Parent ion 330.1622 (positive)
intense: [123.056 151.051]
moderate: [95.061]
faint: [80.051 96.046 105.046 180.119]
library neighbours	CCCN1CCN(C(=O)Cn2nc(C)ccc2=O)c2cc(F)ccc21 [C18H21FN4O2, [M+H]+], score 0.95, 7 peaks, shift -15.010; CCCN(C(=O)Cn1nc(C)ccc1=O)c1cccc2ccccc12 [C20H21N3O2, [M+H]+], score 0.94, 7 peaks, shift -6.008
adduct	[M+H]+
neutral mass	329.1540
candidate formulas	C13H23F4N3S (+0.1 ppm), C19H24NO2P (+1.4 ppm), C16H25FNO3P (-2.1 ppm), C17H25ClFNO2 (-2.6 ppm), C18H20FN3O2 (+2.9 ppm); 41 CHNOPSFCl formulas within 10 ppm
formula	C18H20FN3O2
fragments	151.051 C7H7N2O2+
smiles	Cc1ccc(=O)n(CC(=O)N(c2ccc(F)cc2)C2CCCC2)n1
name	N-cyclopentyl-N-(4-fluorophenyl)-2-(3-methyl-6-oxo-1,6-dihydropyridazin-1-yl)acetamide
instrument	Bruker timsTOF Pro 2
collision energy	stepped 20/40/60 eV
ccs	175.7
